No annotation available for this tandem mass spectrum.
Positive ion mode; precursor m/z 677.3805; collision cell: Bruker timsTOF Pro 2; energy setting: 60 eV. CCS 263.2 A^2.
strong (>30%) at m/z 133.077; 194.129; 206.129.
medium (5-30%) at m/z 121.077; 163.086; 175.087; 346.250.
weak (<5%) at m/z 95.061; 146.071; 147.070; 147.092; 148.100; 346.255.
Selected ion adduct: [2M+H]+
Chemical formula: C18H22N6O
What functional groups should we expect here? lactam; aniline nitrogen; nitrile; pyridine; pyrazole
Propose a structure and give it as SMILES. Cc1ccc(C#N)c(NCC2CCC(=O)N(C)C2c2cnn(C)c2)n1
